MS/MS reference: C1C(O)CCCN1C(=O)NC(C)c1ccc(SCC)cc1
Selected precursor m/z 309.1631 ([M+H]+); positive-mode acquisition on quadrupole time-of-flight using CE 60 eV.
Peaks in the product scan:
strong (>30%): 91.055 103.055 104.063 109.011 135.026 136.034 137.042
medium (5-30%): 77.038 78.046 84.081 105.071 165.072
weak (<5%): 121.012 139.039
CCS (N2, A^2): 177.4
